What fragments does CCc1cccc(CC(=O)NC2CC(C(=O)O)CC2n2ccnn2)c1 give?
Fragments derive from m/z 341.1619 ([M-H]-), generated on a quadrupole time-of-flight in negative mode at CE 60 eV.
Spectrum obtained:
strong (>30%): 68.0261 [C2H2N3-] 130.0415 [C7H4N3-]
medium (5-30%): 145.0650 [C10H9O-] 123.0924 81.0460 [C4H5N2-] 195.0868 167.0827
weak (<5%): 94.0542 [C5H6N2-] 119.0873 [C9H11-]
CCS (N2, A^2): 179.5
